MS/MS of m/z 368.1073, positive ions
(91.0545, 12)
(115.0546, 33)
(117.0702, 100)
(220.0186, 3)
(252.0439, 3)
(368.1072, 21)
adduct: [M+H]+
candidate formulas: C19H17N3O3S (+2.6 ppm), C9H24ClFN5O3PS (-2.7 ppm), C13H18N7O2PS (+5.4 ppm); 116 CHNOPSFCl formulas within 10 ppm
formula: C19H17N3O3S
precursor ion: C19H18N3O3S+
diagnostic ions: 91.0545 = benzyl/tropylium
rdbe: 13
smiles: COC(=O)c1cc(C)nc2nc(SCC=Cc3ccccc3)[nH]c(=O)c12
instrument: Bruker timsTOF Pro 2
collision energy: 20/40/60 eV combined
ccs: 189.8
